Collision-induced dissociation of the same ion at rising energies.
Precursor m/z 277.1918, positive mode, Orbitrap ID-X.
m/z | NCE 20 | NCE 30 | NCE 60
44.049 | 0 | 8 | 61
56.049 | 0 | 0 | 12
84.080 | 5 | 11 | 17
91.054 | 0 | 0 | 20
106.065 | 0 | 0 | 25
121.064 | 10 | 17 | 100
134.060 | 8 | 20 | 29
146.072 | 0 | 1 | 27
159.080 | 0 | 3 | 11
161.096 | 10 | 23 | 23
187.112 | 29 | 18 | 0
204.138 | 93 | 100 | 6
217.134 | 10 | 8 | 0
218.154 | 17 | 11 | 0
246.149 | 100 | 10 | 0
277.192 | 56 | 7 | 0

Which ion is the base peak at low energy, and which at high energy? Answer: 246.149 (C15H20NO2+) and 121.064 (C8H9O+), respectively.
- Which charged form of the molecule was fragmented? [M+H]+
- Interpreted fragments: 246.149 C15H20NO2+, 218.154 C14H20NO+, 204.138 C13H18NO+, 187.112 C13H15O+, 161.096 C11H13O+, 159.080 C11H11O+, 146.072 C10H10O+, 134.060 C8H8NO+
- What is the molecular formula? C16H24N2O2
- Structure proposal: COc1ccc(C2C(CNC(C)=O)CCCN2C)cc1
